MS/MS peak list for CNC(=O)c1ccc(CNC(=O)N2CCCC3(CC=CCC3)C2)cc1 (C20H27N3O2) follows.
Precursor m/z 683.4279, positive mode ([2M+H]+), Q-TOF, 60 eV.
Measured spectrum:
93.0707 : 4.2 "C7H9+"
135.1176 : 4.2 "C10H15+"
148.0763 : 7.9 "C9H10NO+"
150.1281 : 7.4 "C10H16N+"
152.1444 : 100.0 "C10H18N+"
178.1233 : 47.5 "C11H16NO+"
191.0827 : 4.6 "C10H11N2O2+"
311.1761 : 14.3 "C19H23N2O2+"
342.2184 : 93.8 "C20H28N3O2+"
CCS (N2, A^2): 257.8
